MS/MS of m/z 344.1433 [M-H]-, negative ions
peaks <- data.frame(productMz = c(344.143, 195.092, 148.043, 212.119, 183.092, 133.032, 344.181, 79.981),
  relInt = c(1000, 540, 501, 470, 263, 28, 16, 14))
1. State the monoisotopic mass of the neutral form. 345.1511
2. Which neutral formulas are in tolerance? C10H19N9O5 (-1.0 ppm), C18H23N3O2S (-1.5 ppm), C12H26Cl2FN5O (+2.1 ppm), C11H23N9S2 (-3.5 ppm), C18H20FN3O3 (+4.9 ppm); 30 CHNOPSFCl formulas within 5 ppm
3. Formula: C18H23N3O2S
4. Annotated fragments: 212.119 C13H14N3-, 195.092 C13H11N2-, 183.092 C12H11N2-, 148.043 C5H10NO2S-
5. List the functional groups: sulfonamide; benzene ring; pyrrolidine; imidazole
6. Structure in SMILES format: O=S(=O)(CCC1CC1)N1CCCC1c1ncc(-c2ccccc2)[nH]1
7. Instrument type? Orbitrap ID-X
8. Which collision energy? NCE 20
